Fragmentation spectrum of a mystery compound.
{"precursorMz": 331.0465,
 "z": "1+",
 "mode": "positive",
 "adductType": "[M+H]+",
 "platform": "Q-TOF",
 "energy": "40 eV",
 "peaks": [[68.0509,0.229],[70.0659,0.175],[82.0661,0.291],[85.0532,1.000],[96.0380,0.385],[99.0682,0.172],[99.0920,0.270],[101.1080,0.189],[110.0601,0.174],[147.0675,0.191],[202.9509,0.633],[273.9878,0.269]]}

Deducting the [M+H]+ adduct from the precursor gives 331.0465 - 1.0073 = 330.0392 Da.
The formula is C13H16BrFN2O2 (+4.0 ppm, RDBE 6).
Taking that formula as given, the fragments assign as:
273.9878 C10H10BrFNO2+, loss of C3H7N
202.9509 C7H5BrFO+, loss of C6H12N2O
101.1080 C5H13N2+, loss of C8H4BrFO2
99.0920 C5H11N2+, loss of C8H6BrFO2
96.0380 C6H5F+, loss of C7H12BrN2O2
85.0532 C4H7NO+, loss of C9H10BrFNO
82.0661 C5H8N+, loss of C8H9BrFNO2
70.0659 C4H8N+, loss of C9H9BrFNO2
68.0509 C4H6N+, loss of C9H11BrFNO2
Putative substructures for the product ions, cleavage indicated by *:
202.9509 *COc1ccc(Br)cc1F
101.1080 *N1CCNC(C)C1
99.0920 *N1CCNC(C)C1
96.0380 *c1ccc(*)c(F)c1
Match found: C13H16BrFN2O2 / CC1CN(C(=O)COc2ccc(Br)cc2F)CCN1
